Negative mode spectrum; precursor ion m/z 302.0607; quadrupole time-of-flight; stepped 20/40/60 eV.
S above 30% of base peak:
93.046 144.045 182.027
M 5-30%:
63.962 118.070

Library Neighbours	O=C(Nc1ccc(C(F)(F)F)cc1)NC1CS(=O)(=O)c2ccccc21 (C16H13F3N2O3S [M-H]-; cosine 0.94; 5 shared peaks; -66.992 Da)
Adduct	[M-H]-
Neutral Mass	303.0678
Candidate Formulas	C14H13N3O3S (+0.7 ppm), C9H16F3N3OS2 (-2.4 ppm), C12H15FNO5P (+2.6 ppm), C11H14FN3O4S (-3.1 ppm), C9H14ClN7OS (+3.5 ppm); 53 CHNOPSFCl formulas within 10 ppm
Formula	C14H13N3O3S
Smiles	O=C(Nc1ccncc1)NC1CS(=O)(=O)c2ccccc21
